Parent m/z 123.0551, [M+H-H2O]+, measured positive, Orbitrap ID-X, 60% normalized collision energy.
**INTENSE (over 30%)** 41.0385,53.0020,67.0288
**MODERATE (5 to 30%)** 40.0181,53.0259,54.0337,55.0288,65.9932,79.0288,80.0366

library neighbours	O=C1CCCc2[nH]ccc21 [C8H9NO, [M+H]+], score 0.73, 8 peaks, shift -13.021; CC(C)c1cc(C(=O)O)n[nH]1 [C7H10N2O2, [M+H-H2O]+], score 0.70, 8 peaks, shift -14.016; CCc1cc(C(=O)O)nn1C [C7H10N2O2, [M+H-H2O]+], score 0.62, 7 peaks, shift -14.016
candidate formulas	C6H8N2O2 (-1.4 ppm)
formula	C6H8N2O2
smiles	CCc1cc(C(=O)O)n[nH]1
